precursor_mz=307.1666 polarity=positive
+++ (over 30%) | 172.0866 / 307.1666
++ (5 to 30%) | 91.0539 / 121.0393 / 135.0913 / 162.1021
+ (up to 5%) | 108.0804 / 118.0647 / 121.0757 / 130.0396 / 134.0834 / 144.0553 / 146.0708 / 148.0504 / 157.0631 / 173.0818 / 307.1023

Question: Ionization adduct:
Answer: [M+H]+
Question: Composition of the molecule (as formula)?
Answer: C17H18N6
Question: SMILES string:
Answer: N#Cc1ccnc(N2CCN(c3cc(C4CC4)ncn3)CC2)c1
Question: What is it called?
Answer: 2-[4-(6-Cyclopropylpyrimidin-4-yl)piperazin-1-yl]pyridine-4-carbonitrile
Question: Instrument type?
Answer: Orbitrap ID-X
Question: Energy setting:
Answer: stepped or merged NCE 20/45/60
